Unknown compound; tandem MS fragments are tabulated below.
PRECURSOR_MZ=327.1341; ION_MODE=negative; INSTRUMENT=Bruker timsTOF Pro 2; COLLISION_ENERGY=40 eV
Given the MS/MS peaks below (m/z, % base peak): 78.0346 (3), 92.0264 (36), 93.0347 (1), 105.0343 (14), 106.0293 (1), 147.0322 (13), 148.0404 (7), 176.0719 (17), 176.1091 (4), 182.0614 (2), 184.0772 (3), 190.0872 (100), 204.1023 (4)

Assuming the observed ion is [M-H]-, M is 327.1341 + 1.0073 = 328.1414 Da.
Formula: C18H20N2O4, -2.8 ppm, RDBE 10 (one of 50 candidates at 10 ppm).
Candidate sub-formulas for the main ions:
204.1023 C12H14NO2-, loss of C6H5NO2
190.0872 C11H12NO2-, loss of C7H7NO2
176.1091 C11H14NO-, loss of C7H5NO3
176.0719 C10H10NO2-, loss of C8H9NO2
148.0404 C8H6NO2-, loss of C10H13NO2
147.0322 C8H5NO2-, loss of C10H14NO2
105.0343 C7H5O-, loss of C11H14N2O3
92.0264 C6H4O-, loss of C12H15N2O3
78.0346 C5H4N-, loss of C13H15NO4
Identity: (2R)-3-methyl-2-({3-[(pyridin-3-yl)methoxy]phenyl}formamido)butanoic acid, C18H20N2O4, structure CC(C)C(NC(=O)c1cccc(OCc2cccnc2)c1)C(=O)O.
